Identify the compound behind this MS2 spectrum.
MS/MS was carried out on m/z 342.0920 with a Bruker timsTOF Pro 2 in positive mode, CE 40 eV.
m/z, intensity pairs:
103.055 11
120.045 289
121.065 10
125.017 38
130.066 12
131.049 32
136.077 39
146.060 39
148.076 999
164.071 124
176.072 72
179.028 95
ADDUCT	[M+H]+
NEUTRAL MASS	341.0834
PRECURSOR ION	C17H16N3O3S+
FRAGMENTS	179.028 C8H7N2OS+; 176.072 C10H10NO2+; 164.071 C9H10NO2+; 148.076 C9H10NO+; 120.045 C7H6NO+
FORMULA	C17H15N3O3S
GROUPS	lactam, benzene ring, thiophene
SMILES	CC1Oc2ccccc2N(CCc2nc(-c3ccsc3)no2)C1=O
NAME	2-methyl-4-{2-[3-(thiophen-3-yl)-1,2,4-oxadiazol-5-yl]ethyl}-3,4-dihydro-2H-1,4-benzoxazin-3-one
